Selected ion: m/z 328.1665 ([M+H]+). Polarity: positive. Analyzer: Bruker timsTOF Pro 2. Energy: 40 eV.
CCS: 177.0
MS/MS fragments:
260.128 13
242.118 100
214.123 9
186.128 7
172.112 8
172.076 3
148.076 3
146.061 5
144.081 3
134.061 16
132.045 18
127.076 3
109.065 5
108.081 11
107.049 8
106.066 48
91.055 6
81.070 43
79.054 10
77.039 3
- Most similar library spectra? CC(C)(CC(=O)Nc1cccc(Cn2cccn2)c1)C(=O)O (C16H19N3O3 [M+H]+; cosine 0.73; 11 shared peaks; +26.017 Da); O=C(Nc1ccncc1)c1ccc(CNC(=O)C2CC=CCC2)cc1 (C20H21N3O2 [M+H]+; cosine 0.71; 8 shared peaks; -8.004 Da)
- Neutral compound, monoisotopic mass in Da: 327.1583
- Possible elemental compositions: C15H22FN3O4 (-0.6 ppm), C16H26NO4P (-2.2 ppm), C18H21N3O3 (+2.8 ppm); 35 CHNOPSFCl formulas within 10 ppm
- Give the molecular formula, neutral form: C18H21N3O3
- Give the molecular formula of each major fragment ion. 260.128 C15H18NO3+; 242.118 C15H16NO2+; 134.061 C8H8NO+; 132.045 C8H6NO+; 108.081 C7H10N+; 106.066 C7H8N+; 81.070 C6H9+; 79.054 C6H7+
- Rings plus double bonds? 10
- Contained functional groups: carboxylic acid, amide, benzene ring, pyrazole
- Putative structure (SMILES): O=C(CC1(C(=O)O)CCCC1)Nc1cccc(Cn2cccn2)c1
